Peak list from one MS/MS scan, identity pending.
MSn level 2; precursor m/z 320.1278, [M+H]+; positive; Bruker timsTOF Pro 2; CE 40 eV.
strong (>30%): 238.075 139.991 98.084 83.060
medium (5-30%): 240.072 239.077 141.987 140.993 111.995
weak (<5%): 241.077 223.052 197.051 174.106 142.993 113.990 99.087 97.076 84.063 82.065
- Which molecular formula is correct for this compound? C15H18ClN5O
- Inferred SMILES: CN1CCN(C(=O)c2ccncc2Cl)CC1c1nccn1C
